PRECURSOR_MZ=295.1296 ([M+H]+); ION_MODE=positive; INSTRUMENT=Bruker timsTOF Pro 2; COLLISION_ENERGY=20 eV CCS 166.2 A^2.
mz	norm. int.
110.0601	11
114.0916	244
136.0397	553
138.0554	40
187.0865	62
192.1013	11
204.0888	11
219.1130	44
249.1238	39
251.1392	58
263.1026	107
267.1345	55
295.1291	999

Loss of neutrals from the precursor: CO (carbon monoxide) to 267.1345, CH4O (methanol) to 263.1026, CO2 (carbon dioxide) to 251.1392. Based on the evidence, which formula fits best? C14H18N2O5. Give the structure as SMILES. C(=O)(c1ccc(OC)nc1)N1CCCC1(COC)C(=O)O.
